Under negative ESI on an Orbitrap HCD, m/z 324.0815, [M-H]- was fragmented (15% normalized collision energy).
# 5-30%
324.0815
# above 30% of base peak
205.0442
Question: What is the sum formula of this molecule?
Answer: C17H15N3O2S
Question: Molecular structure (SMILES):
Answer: COc1ccc(-c2csc(NC(=O)Nc3ccccc3)n2)cc1
